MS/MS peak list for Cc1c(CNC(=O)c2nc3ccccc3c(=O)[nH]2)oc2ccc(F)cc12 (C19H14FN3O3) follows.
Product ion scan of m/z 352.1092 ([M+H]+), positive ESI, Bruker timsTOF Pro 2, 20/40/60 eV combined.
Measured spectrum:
(109.046; 5) <C7H6F+>
(115.055; 11)
(133.046; 5) <C9H6F+>
(135.062; 3) <C9H8F+>
(145.042; 7)
(163.057; 100) <C10H8FO+>
(190.062; 4)
(202.062; 2)
CCS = 249.9
